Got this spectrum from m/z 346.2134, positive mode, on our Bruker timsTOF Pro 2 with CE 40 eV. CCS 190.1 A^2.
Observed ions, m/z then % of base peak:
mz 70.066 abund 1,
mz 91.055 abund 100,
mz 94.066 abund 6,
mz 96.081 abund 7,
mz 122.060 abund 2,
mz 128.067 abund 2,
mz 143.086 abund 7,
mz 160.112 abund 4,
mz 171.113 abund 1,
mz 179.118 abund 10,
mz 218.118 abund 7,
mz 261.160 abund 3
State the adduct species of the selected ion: [M+H]+. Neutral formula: C19H27N3O3. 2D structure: O=C(COCc1ccccc1)NC1CCN(CC(=O)NC2CC2)CC1.
